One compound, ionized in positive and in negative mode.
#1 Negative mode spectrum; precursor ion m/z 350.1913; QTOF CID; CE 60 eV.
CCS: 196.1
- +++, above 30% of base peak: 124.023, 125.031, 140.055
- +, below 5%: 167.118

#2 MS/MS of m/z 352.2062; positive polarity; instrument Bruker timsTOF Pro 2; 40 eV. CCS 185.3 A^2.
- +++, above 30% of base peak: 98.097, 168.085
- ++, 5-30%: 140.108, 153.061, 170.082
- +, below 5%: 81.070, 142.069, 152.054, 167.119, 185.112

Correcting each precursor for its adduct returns 351.1986 from 350.1913 as [M-H]-, 351.1989 from 352.2062 as [M+H]+.
1. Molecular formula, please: C18H29N3O2S
2. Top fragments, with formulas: from the [M+H]+ precursor, 168.085 C9H14NS+; 153.061 C8H11NS+; 140.108 C8H14NO+; 98.097 C6H12N+
3. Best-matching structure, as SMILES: CC(=O)NC(CC1CCC1)C(=O)NC(C)c1nc(C(C)(C)C)cs1
